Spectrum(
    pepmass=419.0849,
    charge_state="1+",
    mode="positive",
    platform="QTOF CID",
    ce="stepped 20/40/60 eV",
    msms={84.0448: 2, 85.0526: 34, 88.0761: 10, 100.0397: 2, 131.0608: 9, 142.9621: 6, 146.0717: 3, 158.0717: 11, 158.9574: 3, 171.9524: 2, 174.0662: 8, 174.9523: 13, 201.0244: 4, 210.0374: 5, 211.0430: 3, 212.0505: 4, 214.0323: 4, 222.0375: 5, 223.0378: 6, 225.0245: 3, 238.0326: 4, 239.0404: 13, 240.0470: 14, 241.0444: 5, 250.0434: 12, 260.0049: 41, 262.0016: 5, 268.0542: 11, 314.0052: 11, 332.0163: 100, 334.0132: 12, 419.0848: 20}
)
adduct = [M+H]+
candidate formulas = C20H13F3N2O5 (-0.1 ppm), C18H18N4O4S2 (+1.6 ppm), C17H21F2N2O2PS2 (+6.2 ppm); 284 CHNOPSFCl formulas within 10 ppm
formula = C18H18N4O4S2
fragments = 332.0163 C14H10N3O3S2+, 314.0052 C14H8N3O2S2+, 260.0049 C9H10NO4S2+, 250.0434 C14H8N3S+, 174.9523 C5H3O3S2+
neutral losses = C4H9NO (morpholine) to 332.0163
smiles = O=C(Nc1cccc(-c2ccn[nH]2)c1)c1sccc1S(=O)(=O)N1CCOCC1
